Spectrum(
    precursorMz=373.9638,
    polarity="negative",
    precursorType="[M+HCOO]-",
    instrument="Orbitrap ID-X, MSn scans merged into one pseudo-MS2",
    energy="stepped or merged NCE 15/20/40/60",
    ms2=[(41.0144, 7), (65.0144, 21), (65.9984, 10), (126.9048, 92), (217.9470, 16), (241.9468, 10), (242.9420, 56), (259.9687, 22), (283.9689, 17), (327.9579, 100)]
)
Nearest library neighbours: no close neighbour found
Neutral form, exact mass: 328.9661
State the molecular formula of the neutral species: C10H8IN3O2
Which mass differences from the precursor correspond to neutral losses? CH2O2 (formic acid from the adduct) to 327.9579
DBE: 8
Predicted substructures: benzene ring, pyrimidine
Any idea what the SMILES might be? Nc1nc(Oc2ccc(I)cc2)cc(=O)[nH]1
Best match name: 2-amino-6-(4-iodophenoxy)-4-pyrimidinol
